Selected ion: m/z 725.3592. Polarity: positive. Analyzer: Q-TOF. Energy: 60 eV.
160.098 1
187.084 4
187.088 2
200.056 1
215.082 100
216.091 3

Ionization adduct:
[2M+H]+
What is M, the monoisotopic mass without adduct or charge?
362.1743
Neutral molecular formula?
C21H22N4O2
Which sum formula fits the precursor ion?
C42H45N8O4+
Major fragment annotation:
215.082 C12H11N2O2+
What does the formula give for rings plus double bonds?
13
Connectivity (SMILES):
COc1ccccc1-c1nn(C)cc1C(=O)N1CCN(C)c2ccccc21
